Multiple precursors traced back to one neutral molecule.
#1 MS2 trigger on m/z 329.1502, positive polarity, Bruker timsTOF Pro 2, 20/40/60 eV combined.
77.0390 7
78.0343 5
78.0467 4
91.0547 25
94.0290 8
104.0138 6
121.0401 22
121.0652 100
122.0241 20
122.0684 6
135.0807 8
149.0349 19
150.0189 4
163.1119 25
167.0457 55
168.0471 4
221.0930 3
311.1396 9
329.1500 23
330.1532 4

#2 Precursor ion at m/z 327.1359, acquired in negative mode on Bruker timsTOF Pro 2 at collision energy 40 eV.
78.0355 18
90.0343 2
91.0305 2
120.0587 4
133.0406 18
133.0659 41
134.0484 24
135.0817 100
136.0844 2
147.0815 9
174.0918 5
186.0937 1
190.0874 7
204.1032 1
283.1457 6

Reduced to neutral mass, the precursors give 328.1429 from 329.1502 as [M+H]+; 328.1432 from 327.1359 as [M-H]-.
Q: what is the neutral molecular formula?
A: C18H20N2O4
Q: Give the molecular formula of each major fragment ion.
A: from the [M-H]- precursor, 135.0817 C9H11O-; 134.0484 C7H6N2O-; 133.0659 C9H9O-; 133.0406 C7H5N2O-; 78.0355 C5H4N-
Q: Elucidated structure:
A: c1(C(=O)NCC(C)(C)c2cccc(OC)c2)cccc(C(=O)O)n1
